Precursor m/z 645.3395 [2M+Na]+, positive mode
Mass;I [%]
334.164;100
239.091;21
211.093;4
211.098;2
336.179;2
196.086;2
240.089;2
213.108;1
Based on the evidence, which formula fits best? C17H21N5O
Exercise: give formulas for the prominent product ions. 334.164 C17H21N5NaO+; 239.091 C11H12N4NaO+
2D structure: c1cc(-c2noc(C34CCC3CNC4)n2)ncc1N1CCCC1
Which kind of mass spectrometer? Bruker timsTOF Pro 2
Energy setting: 60 eV
CCS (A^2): 260.5
